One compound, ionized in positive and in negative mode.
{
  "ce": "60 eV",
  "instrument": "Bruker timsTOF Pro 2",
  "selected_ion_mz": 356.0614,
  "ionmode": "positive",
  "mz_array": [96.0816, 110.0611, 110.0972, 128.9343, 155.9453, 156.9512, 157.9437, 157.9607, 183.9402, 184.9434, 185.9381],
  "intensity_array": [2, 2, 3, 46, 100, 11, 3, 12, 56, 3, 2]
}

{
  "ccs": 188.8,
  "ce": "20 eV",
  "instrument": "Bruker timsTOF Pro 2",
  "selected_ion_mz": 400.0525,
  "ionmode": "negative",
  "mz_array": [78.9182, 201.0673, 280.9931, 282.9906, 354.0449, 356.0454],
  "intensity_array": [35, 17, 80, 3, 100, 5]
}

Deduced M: 355.0541 from 356.0614 as [M+H]+, 355.0543 from 400.0525 as [M+HCOO]-.
formula: C14H18BrN3O3
fragments: from the [M+H]+ precursor, 183.9402 C6H3BrNO+, 157.9607 C5H5BrN+, 155.9453 C5H3BrN+, 110.0972 C7H12N+
smiles: CNC(=O)CC1(O)CCCN(C(=O)c2ccncc2Br)C1
